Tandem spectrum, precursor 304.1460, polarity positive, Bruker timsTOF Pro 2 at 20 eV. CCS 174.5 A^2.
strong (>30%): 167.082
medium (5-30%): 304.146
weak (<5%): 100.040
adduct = [M+H]+
candidate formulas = C16H18FN3O2 (+1.4 ppm), C11H21F4N3S (-1.7 ppm), C16H21N3OS (-6.0 ppm), C10H20F3N3O4 (-6.2 ppm); 28 CHNOPSFCl formulas within 10 ppm
formula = C16H18FN3O2
precursor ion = C16H19FN3O2+
groups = amide; benzene ring; aryl fluoride
smiles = C1CN(C(=O)CCc2nnc(C(C)C)o2)c2ccc(F)cc21
name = 1-(5-fluoro-2,3-dihydro-1H-indol-1-yl)-3-[5-(propan-2-yl)-1,3,4-oxadiazol-2-yl]propan-1-one
